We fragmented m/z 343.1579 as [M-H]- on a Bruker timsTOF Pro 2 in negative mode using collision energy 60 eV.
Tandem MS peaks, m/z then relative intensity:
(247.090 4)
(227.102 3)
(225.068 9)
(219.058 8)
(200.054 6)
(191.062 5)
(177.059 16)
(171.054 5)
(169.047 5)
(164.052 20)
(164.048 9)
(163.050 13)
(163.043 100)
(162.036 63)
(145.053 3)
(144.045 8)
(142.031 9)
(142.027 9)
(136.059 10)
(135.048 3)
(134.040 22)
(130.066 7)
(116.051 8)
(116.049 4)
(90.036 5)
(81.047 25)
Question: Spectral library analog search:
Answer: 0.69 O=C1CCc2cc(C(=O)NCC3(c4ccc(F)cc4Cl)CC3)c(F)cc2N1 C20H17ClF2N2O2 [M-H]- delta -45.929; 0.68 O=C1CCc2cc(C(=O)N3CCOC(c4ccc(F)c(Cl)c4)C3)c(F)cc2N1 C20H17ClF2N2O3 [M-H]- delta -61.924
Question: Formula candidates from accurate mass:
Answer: C18H21FN4O2 (+0.9 ppm), C14H26F2O7 (+1.5 ppm), C14H27ClF2N2O3 (-7.7 ppm), C13H28O10 (-8.9 ppm); 52 CHNOPSFCl formulas within 10 ppm
Question: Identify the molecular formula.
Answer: C18H21FN4O2
Question: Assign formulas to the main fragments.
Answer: 225.068 C13H9N2O2-, 136.059 C8H7FN-, 130.066 C9H8N-
Question: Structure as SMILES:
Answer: C(=O)(NCC(C)Cn1ccnc1C)c1cc2c(cc1F)NC(=O)CC2
